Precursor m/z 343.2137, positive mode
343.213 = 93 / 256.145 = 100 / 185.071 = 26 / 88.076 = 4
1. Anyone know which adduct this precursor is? [M+H]+
2. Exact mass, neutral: 342.2056
3. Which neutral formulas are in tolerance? C19H26N4O2 (+2.5 ppm), C16H30ClF3N2 (+4.3 ppm), C11H31ClN8S (-4.9 ppm); 33 CHNOPSFCl formulas within 10 ppm
4. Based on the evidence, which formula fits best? C19H26N4O2
5. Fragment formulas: 256.145 C15H18N3O+, 185.071 C11H9N2O+, 88.076 C4H10NO+
6. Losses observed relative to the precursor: C4H9NO (morpholine) to 256.145
7. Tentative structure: CC(C)(CNC(=O)c1cnn(Cc2ccccc2)c1)N1CCOCC1
8. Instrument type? Bruker timsTOF Pro 2
9. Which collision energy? 20 eV
10. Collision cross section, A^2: 189.5
